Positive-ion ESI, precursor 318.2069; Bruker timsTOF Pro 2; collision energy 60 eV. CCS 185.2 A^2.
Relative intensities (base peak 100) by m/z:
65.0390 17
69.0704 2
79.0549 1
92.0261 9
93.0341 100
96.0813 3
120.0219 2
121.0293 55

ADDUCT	[M+H]+
NEUTRAL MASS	317.1991
PRECURSOR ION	C19H28NO3+
FRAGMENTS	121.0293 C7H5O2+, 93.0341 C6H5O+, 92.0261 C6H4O+, 65.0390 C5H5+
FORMULA	C19H27NO3
RDBE	7
GROUPS	amide, methoxy, benzene ring, piperidine, prenyl
NAME	4-(methoxymethyl)-1-{3-[(3-methylbut-2-en-1-yl)oxy]benzoyl}piperidine
SMILES	COCC1CCN(C(=O)c2cccc(OCC=C(C)C)c2)CC1
